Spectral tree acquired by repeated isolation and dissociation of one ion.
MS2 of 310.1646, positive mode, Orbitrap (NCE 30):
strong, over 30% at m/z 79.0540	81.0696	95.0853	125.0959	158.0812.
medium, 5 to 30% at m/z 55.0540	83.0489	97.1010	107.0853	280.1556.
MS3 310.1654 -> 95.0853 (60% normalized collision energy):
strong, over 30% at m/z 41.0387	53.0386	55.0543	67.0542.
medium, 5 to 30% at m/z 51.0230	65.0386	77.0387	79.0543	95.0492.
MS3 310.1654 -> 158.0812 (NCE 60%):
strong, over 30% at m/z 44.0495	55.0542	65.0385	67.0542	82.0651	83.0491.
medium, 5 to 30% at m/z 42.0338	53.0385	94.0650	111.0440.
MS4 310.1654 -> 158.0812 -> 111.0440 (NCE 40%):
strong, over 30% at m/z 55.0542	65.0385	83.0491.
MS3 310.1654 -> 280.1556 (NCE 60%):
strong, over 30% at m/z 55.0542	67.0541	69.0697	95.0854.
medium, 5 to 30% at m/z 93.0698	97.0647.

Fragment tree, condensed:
C16H24NO5+ -(C9H13NO5)-> C7H11+
C16H24NO5+ -(C9H12O2)-> C7H12NO3+ -(CH5NO)-> C6H7O2+
C16H24NO5+ -(CH2O)-> C15H22NO4+
Q: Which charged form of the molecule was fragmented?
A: [M+H]+
Q: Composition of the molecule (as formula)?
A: C16H23NO5
Q: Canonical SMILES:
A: O=C(O)C12COCC1CN(C(=O)C1(C3CC3)CCOCC1)C2
